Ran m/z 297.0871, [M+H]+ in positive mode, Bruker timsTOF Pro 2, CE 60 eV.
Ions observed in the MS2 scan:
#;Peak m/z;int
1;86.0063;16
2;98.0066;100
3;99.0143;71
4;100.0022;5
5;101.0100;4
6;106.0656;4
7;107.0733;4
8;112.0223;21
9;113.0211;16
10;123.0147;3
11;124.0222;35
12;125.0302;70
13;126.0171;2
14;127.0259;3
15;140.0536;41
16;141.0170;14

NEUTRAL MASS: 296.0795
PRECURSOR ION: C14H15F2N2OS+
FRAGMENTS: 113.0211 C6H3F2+; 86.0063 C3H4NS+
FORMULA: C14H14F2N2OS
RDBE: 8
GROUPS: amide; benzene ring; thiazole; aryl fluoride
SMILES: CCC(C)(NC(=O)c1cc(F)ccc1F)c1nccs1
